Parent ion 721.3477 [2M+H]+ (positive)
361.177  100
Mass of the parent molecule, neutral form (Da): 360.1685. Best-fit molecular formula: C19H24N2O5. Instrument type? Bruker timsTOF Pro 2. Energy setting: 20 eV. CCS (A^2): 264.0.
